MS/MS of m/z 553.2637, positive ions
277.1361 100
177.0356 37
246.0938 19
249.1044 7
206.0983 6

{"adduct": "[2M+H]+", "formula": "C15H17FN2O2", "precursor_ion": "C30H35F2N4O4+", "instrument": "Bruker timsTOF Pro 2", "collision_energy": "stepped 20/40/60 eV", "ccs": "217.7"}
